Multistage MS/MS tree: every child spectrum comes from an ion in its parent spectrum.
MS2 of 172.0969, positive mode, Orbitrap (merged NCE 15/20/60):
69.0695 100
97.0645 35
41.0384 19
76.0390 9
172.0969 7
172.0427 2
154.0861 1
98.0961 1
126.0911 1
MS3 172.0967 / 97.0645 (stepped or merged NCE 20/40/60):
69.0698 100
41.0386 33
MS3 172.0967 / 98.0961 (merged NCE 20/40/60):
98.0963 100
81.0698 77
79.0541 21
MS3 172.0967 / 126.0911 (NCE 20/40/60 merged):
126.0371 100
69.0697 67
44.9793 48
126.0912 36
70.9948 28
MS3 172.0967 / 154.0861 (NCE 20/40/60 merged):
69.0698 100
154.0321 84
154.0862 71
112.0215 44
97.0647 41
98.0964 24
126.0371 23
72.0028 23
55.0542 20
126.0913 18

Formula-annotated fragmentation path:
C8H14NO3+, minus C2H5NO2 gives C6H9O+
C8H14NO3+, minus C2H2O3 gives C6H12N+
C8H14NO3+, minus CH2O2 gives C7H12NO+
C8H14NO3+, minus H2O gives C8H12NO2+
What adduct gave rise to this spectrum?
[M+H]+
Formula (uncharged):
C8H13NO3
Assigned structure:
O=C(O)CNC(=O)C1CCCC1
